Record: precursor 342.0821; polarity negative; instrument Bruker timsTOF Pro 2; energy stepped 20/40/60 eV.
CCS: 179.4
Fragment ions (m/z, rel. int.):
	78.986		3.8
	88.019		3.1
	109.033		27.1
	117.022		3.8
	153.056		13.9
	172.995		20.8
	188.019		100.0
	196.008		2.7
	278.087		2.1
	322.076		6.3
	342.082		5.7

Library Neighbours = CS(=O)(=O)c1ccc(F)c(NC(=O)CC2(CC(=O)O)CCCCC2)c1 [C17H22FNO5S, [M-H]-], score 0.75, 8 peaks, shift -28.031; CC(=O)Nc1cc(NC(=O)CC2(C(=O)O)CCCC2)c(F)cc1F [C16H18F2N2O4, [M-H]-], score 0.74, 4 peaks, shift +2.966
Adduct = [M-H]-
Candidate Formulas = C15H18FNO5S (+1.2 ppm), C14H17NO9 (-2.8 ppm), C17H20Cl2FNO (-3.6 ppm), C8H18F4N3O5P (-7.7 ppm), C9H19Cl2N7O3 (-9.5 ppm); 80 CHNOPSFCl formulas within 10 ppm
Formula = C15H18FNO5S
Fragments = 322.076 C15H16NO5S-, 188.019 C7H7FNO2S-, 172.995 C6H4FNO2S-, 153.056 C8H9O3-, 117.022 C7H3NO-, 88.019 C6H2N-, 78.986 CH3O2S-
Neutral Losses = FH (hydrogen fluoride) to 322.076
Groups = carboxylic acid, amide, sulfone, benzene ring, aryl fluoride
Smiles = CS(=O)(=O)c1ccc(F)c(NC(=O)CC2(C(=O)O)CCCC2)c1
Name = 1-{[(2-fluoro-5-methanesulfonylphenyl)carbamoyl]methyl}cyclopentane-1-carboxylic acid
